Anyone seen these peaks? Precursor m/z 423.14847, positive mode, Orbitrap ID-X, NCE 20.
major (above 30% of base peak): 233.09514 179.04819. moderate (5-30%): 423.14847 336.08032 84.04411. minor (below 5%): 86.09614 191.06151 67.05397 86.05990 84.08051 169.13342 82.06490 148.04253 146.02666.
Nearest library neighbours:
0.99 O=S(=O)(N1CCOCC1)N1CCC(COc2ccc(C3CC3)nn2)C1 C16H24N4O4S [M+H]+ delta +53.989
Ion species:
[M+H]+
What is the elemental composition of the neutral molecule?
C19H23FN4O4S
Which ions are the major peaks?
233.09514 C9H17N2O3S+; 179.04819 C5H11N2O3S+; 84.04411 C4H6NO+
Identify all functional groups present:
sulfonamide; benzene ring; morpholine; pyrrolidine; aryl fluoride
Name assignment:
4-{[3-({[6-(3-fluorophenyl)pyridazin-3-yl]oxy}methyl)pyrrolidin-1-yl]sulfonyl}morpholine
Translate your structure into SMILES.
O=S(=O)(N1CCOCC1)N1CCC(COc2ccc(-c3cccc(F)c3)nn2)C1
